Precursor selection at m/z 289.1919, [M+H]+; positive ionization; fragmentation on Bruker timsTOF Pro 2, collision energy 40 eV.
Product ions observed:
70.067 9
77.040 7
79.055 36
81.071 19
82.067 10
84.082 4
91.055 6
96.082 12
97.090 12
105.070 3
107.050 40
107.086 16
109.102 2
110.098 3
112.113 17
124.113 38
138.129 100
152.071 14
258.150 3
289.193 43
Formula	C17H24N2O2
Smiles	C(C(=O)NC1CC2CCCC(C1)N2C)c1ccc(O)cc1
